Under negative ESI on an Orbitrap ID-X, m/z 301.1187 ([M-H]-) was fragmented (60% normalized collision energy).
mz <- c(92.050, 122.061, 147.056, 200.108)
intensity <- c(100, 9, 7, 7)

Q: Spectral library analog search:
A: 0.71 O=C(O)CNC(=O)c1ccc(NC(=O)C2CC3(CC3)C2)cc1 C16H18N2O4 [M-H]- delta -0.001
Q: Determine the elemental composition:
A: C16H18N2O4
Q: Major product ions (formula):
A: 200.108 C13H14NO-; 147.056 C8H7N2O-; 122.061 C7H8NO-; 92.050 C6H6N-
Q: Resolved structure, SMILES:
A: O=C(O)CNC(=O)c1ccc(NC(=O)CC2C=CCC2)cc1
